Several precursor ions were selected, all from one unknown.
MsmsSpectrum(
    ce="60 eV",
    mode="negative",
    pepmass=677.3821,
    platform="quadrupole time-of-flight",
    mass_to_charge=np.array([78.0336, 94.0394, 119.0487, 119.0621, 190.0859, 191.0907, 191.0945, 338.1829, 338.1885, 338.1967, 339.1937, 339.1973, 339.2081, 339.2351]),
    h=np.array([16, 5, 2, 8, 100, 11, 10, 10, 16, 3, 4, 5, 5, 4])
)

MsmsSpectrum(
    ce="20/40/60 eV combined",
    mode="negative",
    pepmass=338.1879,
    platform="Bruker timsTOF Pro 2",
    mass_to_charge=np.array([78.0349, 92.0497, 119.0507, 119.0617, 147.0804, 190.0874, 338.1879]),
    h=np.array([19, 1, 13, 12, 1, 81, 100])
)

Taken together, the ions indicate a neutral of 339.1947 from 677.3821 as [2M-H]-; 339.1952 from 338.1879 as [M-H]-.
Q: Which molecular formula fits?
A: C20H25N3O2
Q: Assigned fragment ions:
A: from the [2M-H]- precursor, 338.1885 C20H24N3O2-, 190.0859 C11H12NO2-, 119.0621 C7H7N2-, 78.0336 C5H4N-
Q: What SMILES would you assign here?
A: C1CCN(C(=O)NC(C)CCc2ccc(O)cc2)C1c1ccncc1
